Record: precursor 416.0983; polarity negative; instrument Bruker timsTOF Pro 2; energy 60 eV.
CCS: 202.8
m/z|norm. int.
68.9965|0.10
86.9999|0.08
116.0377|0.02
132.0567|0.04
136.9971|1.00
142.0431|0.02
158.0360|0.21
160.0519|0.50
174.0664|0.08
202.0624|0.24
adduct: [M-H]-
formula: C19H14F3N5O3
name: N-[4-methyl-3-(5-methylfuran-2-yl)-1H-pyrazol-5-yl]-3-[5-(trifluoromethyl)-1,2,4-oxadiazol-3-yl]benzamide
smiles: Cc1ccc(-c2n[nH]c(NC(=O)c3cccc(-c4noc(C(F)(F)F)n4)c3)c2C)o1
